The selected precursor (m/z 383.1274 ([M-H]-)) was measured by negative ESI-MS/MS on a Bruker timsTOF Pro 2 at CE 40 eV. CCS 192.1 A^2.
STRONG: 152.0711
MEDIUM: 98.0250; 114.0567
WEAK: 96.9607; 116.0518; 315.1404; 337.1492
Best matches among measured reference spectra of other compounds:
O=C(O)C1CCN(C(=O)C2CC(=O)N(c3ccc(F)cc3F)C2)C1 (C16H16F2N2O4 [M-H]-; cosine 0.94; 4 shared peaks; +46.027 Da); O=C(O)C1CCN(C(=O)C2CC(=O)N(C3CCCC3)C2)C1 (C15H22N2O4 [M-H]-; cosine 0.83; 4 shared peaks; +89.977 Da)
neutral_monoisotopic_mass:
384.1321
From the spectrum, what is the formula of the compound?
C20H20N2O6
2D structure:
COc1ccc(CNC(=O)CCN2C(=O)COc3ccccc32)cc1C(=O)O
Exam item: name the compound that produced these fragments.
2-methoxy-5-{[3-(3-oxo-3,4-dihydro-2H-1,4-benzoxazin-4-yl)propanamido]methyl}benzoic acid
